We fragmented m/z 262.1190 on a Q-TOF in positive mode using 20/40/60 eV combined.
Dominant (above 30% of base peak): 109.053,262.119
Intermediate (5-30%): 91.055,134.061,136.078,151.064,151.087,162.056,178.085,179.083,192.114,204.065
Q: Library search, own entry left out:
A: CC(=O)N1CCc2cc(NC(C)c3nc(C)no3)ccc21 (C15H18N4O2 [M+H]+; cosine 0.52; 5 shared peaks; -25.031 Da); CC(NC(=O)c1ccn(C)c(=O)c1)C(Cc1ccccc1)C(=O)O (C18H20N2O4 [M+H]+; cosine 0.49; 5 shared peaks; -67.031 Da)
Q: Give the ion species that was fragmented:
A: [M+H]+
Q: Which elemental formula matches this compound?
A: C13H15N3O3
Q: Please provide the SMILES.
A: CC(=O)Nc1ccc(OC(C)c2nc(C)no2)cc1
Q: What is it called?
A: N-{4-[1-(3-methyl-1,2,4-oxadiazol-5-yl)ethoxy]phenyl}acetamide
